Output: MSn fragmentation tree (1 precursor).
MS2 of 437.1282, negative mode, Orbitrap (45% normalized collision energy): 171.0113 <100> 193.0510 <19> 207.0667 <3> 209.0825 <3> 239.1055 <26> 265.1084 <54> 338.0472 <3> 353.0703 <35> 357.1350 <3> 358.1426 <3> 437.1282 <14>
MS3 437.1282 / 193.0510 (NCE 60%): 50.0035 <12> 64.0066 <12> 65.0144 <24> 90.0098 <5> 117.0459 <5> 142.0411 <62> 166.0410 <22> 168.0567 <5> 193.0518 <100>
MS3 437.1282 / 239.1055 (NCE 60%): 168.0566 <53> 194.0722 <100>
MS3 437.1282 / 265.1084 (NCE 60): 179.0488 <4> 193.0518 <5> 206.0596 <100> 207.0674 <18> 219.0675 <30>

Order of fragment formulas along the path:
C22H21N4O4S-, minus C7H8O3S gives C15H13N4O-
adduct: [M-H]-
formula: C22H22N4O4S
smiles: COc1ccc(S(=O)(=O)c2c(N)n(CC3CCCO3)c3nc4ccccc4nc23)cc1
